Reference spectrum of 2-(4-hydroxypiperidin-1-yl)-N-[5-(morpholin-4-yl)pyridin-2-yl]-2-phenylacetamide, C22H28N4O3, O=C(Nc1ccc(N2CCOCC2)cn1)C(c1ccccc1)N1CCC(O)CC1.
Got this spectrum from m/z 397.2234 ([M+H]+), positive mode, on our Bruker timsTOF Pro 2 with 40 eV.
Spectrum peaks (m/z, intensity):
91.055(0.06)|178.098(0.07)|183.092(0.06)|184.100(0.08)|190.123(0.69)|211.087(0.04)|212.095(0.08)|268.145(0.83)|296.140(1.00)
Collision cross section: 204.8
